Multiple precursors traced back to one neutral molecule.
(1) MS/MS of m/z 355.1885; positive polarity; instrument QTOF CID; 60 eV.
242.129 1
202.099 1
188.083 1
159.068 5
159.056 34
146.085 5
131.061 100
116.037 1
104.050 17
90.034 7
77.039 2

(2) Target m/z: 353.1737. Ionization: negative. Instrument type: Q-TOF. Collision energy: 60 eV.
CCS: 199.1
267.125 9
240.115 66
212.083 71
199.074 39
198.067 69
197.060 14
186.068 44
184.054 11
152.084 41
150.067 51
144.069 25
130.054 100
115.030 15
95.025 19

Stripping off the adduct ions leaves 354.1812 from 355.1885 as [M+H]+, 354.1810 from 353.1737 as [M-H]-.
FORMULA: C18H22N6O2
FRAGMENTS: from the [M+H]+ precursor, 159.068 C8H7N4+, 159.056 C9H7N2O+, 131.061 C8H7N2+, 90.034 C6H4N+
SMILES: Cc1nc2cc(C(=O)N3CCC(c4nc(N(C)C)no4)CC3)ccc2[nH]1
